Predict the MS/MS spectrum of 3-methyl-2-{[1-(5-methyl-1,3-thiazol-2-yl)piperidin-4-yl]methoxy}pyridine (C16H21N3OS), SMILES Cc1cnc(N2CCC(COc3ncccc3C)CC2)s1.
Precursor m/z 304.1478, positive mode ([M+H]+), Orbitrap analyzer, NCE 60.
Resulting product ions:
{"mz": [195.095, 127.032, 141.048, 115.032, 134.040, 69.033, 100.021, 166.056, 167.064, 165.047, 153.048, 73.010, 150.037, 81.069, 79.054, 69.070],
 "I": [100, 100, 40, 36, 30, 26, 25, 25, 19, 19, 17, 16, 16, 15, 14, 10],
 "ion": ["C10H15N2S+", "C5H7N2S+", "C6H9N2S+", "C4H7N2S+", "", "C4H5O+", "C4H6NS+", "C8H10N2S+", "C8H11N2S+", "C8H9N2S+", "C7H9N2S+", "", "C8H8NS+", "C6H9+", "C6H7+", "C5H9+"]}
